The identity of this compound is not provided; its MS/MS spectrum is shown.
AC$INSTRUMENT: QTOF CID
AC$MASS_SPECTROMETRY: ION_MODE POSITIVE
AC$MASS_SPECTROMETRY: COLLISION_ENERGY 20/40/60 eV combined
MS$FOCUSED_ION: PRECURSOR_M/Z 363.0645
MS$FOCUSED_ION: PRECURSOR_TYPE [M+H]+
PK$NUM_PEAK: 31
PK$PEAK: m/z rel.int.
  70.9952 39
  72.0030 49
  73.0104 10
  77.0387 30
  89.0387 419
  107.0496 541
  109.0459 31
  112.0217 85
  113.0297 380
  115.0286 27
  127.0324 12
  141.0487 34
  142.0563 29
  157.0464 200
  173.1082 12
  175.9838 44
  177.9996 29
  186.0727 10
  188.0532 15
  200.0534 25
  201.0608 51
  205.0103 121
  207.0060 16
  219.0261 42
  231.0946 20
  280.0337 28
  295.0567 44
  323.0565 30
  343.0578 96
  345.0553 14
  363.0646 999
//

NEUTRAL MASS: 362.0570
PRECURSOR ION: C14H17F2N2O3S2+
FRAGMENTS: 343.0578 C14H16FN2O3S2+; 295.0567 C13H15N2O2S2+; 205.0103 C6H9N2O2S2+; 175.9838 C5H6NO2S2+; 113.0297 C5H7NS+; 112.0217 C5H6NS+; 107.0496 C7H7O+; 89.0387 C7H5+
NEUTRAL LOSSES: FH (hydrogen fluoride) to 343.0578
DIAGNOSTIC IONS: 107.0496 = hydroxybenzyl; 77.0387 = phenyl
FORMULA: C14H16F2N2O3S2
RDBE: 7
GROUPS: sulfonamide, benzene ring, thiazole
NAME: N-{[4-(difluoromethoxy)phenyl]methyl}-N,2,4-trimethyl-1,3-thiazole-5-sulfonamide
SMILES: Cc1nc(C)c(S(=O)(=O)N(C)Cc2ccc(OC(F)F)cc2)s1
